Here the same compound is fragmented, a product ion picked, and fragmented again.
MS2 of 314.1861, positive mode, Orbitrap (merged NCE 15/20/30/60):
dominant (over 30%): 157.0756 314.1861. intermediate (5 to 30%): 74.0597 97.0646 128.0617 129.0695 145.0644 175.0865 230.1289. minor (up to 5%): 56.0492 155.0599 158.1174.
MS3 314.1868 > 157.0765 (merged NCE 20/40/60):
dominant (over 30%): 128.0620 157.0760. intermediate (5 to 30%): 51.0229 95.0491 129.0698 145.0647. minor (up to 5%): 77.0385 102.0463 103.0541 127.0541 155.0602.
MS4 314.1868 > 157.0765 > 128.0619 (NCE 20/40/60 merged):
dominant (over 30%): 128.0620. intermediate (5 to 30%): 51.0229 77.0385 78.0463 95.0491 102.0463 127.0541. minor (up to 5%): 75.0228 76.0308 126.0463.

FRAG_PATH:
C18H24N3O2+ -(C8H15NO2)-> C10H9N2+ -(HN2)-> C10H8+
{"adduct": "[M+H]+", "formula": "C18H23N3O2", "smiles": "[nH]1nc(-c2ccccc2)cc1CN1CCOC2(CCCOC2)C1"}
